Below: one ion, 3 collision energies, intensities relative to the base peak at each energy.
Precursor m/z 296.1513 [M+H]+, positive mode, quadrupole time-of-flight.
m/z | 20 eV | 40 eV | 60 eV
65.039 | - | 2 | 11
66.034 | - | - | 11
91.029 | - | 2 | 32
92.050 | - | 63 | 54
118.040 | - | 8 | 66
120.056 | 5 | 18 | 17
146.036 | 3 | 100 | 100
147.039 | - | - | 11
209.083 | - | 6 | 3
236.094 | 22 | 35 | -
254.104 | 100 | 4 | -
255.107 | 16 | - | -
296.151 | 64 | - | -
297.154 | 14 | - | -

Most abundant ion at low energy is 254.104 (C13H12N5O+); at high energy it is 146.036 (C7H4N3O+).
Anyone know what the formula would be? C16H17N5O. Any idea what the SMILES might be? CC(C)N(Cc1ccccn1)C(=O)c1cn2cccnc2n1.
